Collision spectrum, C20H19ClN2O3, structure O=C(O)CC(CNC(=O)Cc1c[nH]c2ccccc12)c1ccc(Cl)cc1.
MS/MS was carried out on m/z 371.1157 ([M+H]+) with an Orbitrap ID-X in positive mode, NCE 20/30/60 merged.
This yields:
"ProductMz","rel. int.","ion"
"130.0651","100","C9H8N+"
"144.0571","3",""
"151.0311","7","C9H8Cl+"
"158.0600","11","C10H8NO+"
"196.0524","18","C10H11ClNO+"
"197.0365","3","C10H10ClO2+"
"214.0631","8","C10H13ClNO2+"
"371.1152","3","C20H20ClN2O3+"
